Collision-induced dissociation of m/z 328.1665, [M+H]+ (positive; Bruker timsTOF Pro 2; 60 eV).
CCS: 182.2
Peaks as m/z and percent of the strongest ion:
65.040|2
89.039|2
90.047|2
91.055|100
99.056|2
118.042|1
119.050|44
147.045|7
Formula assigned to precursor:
C18H22N3O3+
Any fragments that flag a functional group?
91.055 = benzyl/tropylium
Based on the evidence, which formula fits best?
C18H21N3O3
What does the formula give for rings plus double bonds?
10
Functional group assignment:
amide, benzene ring, pyrazole
Q: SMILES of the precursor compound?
Cn1cc(OC2CCCC2NC(=O)c2ccc3c(c2)COC3)cn1
Name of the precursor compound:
N-[(1S,2R)-2-[(1-methyl-1H-pyrazol-4-yl)oxy]cyclopentyl]-1,3-dihydro-2-benzofuran-5-carboxamide
